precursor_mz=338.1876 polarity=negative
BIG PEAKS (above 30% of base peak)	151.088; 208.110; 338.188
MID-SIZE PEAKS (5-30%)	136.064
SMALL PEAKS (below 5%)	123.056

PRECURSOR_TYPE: [M-H]-. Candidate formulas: C20H25N3O2 (+0.6 ppm), C13H25N9S (-1.4 ppm), C15H28F3N3S (-2.1 ppm), C10H26FN9OS (-4.8 ppm), C16H21N9 (+8.5 ppm); 28 CHNOPSFCl formulas within 10 ppm. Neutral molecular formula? C20H25N3O2. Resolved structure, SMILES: CCc1n[nH]c(=O)c(C(=O)N(C)C2CCc3ccccc3C2)c1CC. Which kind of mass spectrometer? Bruker timsTOF Pro 2. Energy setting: stepped 20/40/60 eV. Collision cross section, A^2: 188.2.
